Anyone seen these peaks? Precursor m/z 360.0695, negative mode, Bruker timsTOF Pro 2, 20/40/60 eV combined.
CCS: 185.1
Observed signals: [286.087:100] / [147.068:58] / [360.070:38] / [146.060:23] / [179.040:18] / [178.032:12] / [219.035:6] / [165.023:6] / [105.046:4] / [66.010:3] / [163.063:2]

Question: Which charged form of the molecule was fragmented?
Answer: [M-H]-
Question: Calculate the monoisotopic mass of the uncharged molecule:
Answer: 361.0764
Question: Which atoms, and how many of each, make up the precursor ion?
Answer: C16H15ClN5OS-
Question: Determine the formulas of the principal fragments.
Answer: 179.040 C7H7N4S-; 147.068 C7H7N4-; 146.060 C9H8NO-
Question: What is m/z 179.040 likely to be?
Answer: C7H7N4S-
Question: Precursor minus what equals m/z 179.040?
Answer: C9H8ClNO
Question: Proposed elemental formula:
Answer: C16H16ClN5OS
Question: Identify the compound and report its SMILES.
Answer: Cc1cc(C)n2c(SCC(=O)Nc3ccc(C)c(Cl)c3)nnc2n1
